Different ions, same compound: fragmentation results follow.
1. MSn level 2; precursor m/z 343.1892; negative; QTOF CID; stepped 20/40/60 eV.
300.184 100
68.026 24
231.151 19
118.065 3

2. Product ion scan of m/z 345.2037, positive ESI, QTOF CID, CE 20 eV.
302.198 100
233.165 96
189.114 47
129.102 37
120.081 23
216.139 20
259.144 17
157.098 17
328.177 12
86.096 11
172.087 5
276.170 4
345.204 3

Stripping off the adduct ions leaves 344.1965 from 343.1892 as [M-H]-, 344.1964 from 345.2037 as [M+H]+.
- Based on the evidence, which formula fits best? C17H24N6O2
- Peak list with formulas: from the [M+H]+ precursor, 302.198 C16H24N5O+, 233.165 C14H21N2O+, 189.114 C10H13N4+, 129.102 C6H13N2O+, 120.081 C8H10N+
- Output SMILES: C(CC(C)C)(NC(N)=O)C(=O)NCc1ccc(Cn2cncn2)cc1
